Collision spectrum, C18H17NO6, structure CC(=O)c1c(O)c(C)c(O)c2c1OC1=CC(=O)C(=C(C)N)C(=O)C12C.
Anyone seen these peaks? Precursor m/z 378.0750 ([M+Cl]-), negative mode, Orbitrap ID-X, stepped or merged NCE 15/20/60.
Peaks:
1) 82.0292 [0.11] = C4H4NO-
2) 231.0648 [0.06]
3) 312.0500 [0.55] = C16H10NO6-
4) 342.0981 [1.00] = C18H16NO6-
